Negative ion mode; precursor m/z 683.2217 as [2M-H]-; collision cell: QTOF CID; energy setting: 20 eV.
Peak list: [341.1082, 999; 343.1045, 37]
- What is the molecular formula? C16H20ClFN2O3
- Ring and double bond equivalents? 7
